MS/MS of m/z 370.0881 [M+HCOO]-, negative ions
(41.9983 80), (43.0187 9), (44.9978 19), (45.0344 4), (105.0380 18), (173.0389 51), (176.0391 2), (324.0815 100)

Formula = C14H16FN3O3S
Precursor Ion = C15H17FN3O5S-
Diagnostic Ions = 41.9983 = cyanate
Groups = amide, thioether, benzene ring, aryl fluoride
Smiles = CCOCCSc1nnc(CNC(=O)c2ccc(F)cc2)o1
Instrument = Orbitrap ID-X, MSn scans merged into one pseudo-MS2
Collision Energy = NCE 15/20/40/60 merged
